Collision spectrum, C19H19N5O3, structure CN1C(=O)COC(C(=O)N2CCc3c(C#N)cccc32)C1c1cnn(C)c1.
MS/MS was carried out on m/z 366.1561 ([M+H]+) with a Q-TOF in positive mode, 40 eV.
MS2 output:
95.061:72[C5H7N2+] 109.076:201[C6H9N2+] 122.048:35 123.055:84[C6H7N2O+] 124.087:80[C6H10N3+] 135.055:60[C7H7N2O+] 139.050:71[C6H7N2O2+] 143.061:133[C9H7N2+] 153.045:999[C10H5N2+] 157.076:32[C10H9N2+] 171.056:840[C10H7N2O+] 194.093:75[C9H12N3O2+]
CCS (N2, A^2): 196.8
